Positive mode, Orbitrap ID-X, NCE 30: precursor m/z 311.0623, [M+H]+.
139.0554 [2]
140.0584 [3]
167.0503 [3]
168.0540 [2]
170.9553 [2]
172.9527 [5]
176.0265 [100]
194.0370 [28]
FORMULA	C14H15ClN2O2S
GROUPS	sulfone, secondary amine, benzene ring, pyridine, aryl chloride
SMILES	O=S1(=O)CCC(NCc2ccc(Cl)c3cccnc23)C1
